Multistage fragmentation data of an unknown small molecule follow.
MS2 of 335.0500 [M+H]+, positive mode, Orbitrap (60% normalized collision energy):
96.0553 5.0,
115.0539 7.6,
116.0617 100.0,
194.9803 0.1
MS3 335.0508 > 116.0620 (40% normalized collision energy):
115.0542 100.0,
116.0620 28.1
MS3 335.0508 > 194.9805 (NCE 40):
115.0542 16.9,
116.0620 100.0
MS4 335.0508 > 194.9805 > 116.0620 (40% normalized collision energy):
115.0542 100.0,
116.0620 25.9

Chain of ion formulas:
C14H16BrN4O+ -(C5H8BrN4O)-> C9H8+
C14H16BrN4O+ -(C5H8N4O)-> C9H8Br+ -(Br)-> C9H8+
- Assigned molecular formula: C14H15BrN4O
- Molecular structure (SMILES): C1(C(=O)NC(C)c2ncn[nH]2)(c2cccc(Br)c2)CC1
